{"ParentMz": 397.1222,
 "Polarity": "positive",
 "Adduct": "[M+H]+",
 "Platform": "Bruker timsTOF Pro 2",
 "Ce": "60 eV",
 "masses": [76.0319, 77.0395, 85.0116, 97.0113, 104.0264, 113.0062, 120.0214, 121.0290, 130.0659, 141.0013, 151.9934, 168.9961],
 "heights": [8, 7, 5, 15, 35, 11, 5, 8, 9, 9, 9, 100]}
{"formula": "C21H20N2O4S", "groups": "amide, benzene ring, pyridine", "smiles": "CC(C)S(=O)(=O)c1ccccc1C(=O)Nc1ccc(Oc2ccccc2)cn1"}
